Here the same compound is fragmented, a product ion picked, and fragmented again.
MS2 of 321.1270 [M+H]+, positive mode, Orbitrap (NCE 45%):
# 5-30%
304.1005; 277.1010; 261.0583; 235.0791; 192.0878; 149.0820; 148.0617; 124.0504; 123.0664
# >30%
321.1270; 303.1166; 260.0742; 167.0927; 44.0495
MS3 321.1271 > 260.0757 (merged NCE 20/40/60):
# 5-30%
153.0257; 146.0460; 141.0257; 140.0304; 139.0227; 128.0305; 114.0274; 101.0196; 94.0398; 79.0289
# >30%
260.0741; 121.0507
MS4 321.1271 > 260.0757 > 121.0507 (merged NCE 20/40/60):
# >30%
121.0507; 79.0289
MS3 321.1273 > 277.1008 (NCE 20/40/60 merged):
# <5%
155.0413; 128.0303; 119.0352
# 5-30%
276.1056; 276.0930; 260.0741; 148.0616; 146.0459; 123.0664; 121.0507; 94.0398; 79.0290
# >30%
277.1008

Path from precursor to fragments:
C14H15F2N6O+ -(C2H4O)-> C12H11F2N6+
1. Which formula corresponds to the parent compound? C14H14F2N6O
2. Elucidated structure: Cn1ncc2c(NCCO)nc(Nc3ccc(F)c(F)c3)nc21
